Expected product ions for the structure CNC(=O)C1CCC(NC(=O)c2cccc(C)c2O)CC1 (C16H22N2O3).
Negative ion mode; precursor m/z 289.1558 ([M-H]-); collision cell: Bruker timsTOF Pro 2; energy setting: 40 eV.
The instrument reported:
TALL, above 30% of base peak: m/z 107.050 [C7H7O-]; 132.045 [C8H6NO-]; 150.056 [C8H8NO2-]; 289.156 [C16H21N2O3-]
MEDIUM, 5-30%: m/z 106.041 [C7H6O-]; 124.076 [C7H10NO-]; 258.113 [C15H16NO3-]
SHORT, below 5%: m/z 105.034 [C7H5O-]; 155.119 [C8H15N2O-]; 176.072 [C10H10NO2-]
